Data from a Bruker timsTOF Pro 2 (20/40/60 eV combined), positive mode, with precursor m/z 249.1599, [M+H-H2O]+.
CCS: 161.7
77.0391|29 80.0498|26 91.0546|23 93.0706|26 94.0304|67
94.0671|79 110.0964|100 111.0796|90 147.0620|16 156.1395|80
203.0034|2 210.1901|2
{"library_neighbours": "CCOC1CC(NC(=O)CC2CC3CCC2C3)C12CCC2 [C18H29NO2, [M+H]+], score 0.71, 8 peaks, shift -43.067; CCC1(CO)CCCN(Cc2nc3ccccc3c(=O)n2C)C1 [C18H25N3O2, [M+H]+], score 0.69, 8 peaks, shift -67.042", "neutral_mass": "266.1630", "formula": "C14H22N2O3", "fragments": "156.1395 C9H18NO+, 111.0796 C7H11O+, 110.0964 C7H12N+, 94.0671 C6H8N+, 94.0304 C5H4NO+", "groups": "amide, alcohol", "smiles": "O=C(NCC1(O)CC(OCC)C1(C)C)c1ccc[nH]1"}
